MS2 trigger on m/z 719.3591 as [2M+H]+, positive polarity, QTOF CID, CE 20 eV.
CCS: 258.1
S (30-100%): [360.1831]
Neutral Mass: 359.1758
Formula: C18H22FN5O2
Fragments: 360.1831 C18H23FN5O2+
